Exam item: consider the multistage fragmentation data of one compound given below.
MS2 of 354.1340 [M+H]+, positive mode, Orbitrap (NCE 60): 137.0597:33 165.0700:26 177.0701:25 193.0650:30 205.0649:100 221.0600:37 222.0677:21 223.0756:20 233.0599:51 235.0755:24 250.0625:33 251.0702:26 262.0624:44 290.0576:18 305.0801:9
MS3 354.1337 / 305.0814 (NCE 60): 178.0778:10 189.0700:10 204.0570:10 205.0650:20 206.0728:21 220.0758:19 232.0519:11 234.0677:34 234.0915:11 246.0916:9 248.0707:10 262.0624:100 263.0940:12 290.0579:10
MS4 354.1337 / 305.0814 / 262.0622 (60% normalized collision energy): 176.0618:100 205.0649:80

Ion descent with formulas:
C20H20NO5+, minus CH7NO gives C19H13O4+, minus C2H3O gives C17H10O3+
Formula: C20H19NO5
Class: Benzenoids > Indanes > Indanones
Name: Parfumine
Smiles: COc1cc2c(cc1O)C1(Cc3ccc4c(c3C1=O)OCO4)N(C)CC2
